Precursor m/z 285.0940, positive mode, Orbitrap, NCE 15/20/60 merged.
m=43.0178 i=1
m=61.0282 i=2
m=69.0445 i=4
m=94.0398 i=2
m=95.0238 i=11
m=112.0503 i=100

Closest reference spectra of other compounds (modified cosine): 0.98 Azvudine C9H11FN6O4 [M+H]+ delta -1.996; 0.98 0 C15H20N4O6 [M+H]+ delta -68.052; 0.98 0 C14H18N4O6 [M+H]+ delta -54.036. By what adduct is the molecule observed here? [M+H]+. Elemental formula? C9H12N6O5. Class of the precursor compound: Organic oxygen compounds > Organooxygen compounds > Carbohydrates and carbohydrate conjugates. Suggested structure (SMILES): C1(O)C(n2ccc(N)nc2=O)OC(CO)(N=[N+]=[N-])C1O. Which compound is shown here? 4'-Azidocytidine.
